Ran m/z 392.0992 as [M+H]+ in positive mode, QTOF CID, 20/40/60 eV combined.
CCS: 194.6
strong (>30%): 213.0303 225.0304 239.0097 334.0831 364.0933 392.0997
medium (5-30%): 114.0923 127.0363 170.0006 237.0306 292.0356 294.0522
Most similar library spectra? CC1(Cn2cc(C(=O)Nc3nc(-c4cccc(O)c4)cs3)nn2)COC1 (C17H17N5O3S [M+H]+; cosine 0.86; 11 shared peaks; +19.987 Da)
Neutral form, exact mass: 391.0915
Neutral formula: C17H15F2N5O2S
Note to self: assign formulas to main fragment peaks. 239.0097 C10H5F2N2OS+; 213.0303 C9H7F2N2S+
Best-matching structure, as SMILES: n1nc(C(=O)Nc2nc(-c3cc(F)ccc3F)cs2)cn1CC1(C)COC1
Identify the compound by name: N-[4-(2,5-difluorophenyl)-1,3-thiazol-2-yl]-1-[(3-methyloxetan-3-yl)methyl]-1H-1,2,3-triazole-4-carboxamide
